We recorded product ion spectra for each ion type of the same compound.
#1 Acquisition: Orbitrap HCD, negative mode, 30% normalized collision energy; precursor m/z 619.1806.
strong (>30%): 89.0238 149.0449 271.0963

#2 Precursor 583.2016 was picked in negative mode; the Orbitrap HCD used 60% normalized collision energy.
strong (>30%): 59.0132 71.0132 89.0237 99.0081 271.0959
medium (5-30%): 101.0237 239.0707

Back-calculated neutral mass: 584.2112 from 619.1806 as [M+Cl]-, 584.2089 from 583.2016 as [M-H]-.
- Neutral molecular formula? C27H36O14
- Identify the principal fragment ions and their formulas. from the [M+Cl]- precursor, 149.0449 C5H9O5-, 89.0238 C3H5O3-
- Any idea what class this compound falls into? Organoheterocyclic compounds > Benzopyrans
- Structure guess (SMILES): O(CC1OC(OC(C)(C)C2Cc3c(cc4oc(C)cc(=O)c4c3OC)O2)C(O)C(O)C1O)C1OCC(O)(CO)C1O
